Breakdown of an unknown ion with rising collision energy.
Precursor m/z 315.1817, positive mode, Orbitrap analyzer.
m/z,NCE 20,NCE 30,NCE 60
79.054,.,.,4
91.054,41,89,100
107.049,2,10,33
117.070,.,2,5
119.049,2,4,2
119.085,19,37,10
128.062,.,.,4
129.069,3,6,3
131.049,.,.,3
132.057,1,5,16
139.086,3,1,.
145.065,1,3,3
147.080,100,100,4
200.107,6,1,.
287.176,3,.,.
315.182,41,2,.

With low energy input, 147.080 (C10H11O+) is the prominent product ion; with high energy input, 91.054 (C7H7+) is.
Adduct: [M+H]+
Fragments: 147.080 C10H11O+; 119.085 C9H11+; 107.049 C7H7O+; 91.054 C7H7+
Formula: C17H22N4O2
Smiles: c1ccc(OC2CC2)c(Cn2cc(CN3CCOCC3)nn2)c1
